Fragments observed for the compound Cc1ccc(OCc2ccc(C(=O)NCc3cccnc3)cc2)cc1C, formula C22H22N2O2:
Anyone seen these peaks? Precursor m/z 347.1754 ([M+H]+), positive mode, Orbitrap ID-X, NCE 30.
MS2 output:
(226.1103,100) (225.1024,67) (347.1754,41) (91.0541,14) (197.1073,5)
(107.0603,3) (239.1072,2)
